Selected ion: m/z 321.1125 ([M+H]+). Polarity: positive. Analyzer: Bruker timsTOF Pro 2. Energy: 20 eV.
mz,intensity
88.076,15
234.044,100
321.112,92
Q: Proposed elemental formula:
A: C15H17ClN4O2
Q: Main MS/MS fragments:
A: 234.044 C11H9ClN3O+, 88.076 C4H10NO+
Q: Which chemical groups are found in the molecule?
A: urea; benzene ring; morpholine; pyrazole; aryl chloride
Q: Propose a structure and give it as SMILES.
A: Cc1cc(NC(=O)N2CCOCC2)nn1-c1cccc(Cl)c1
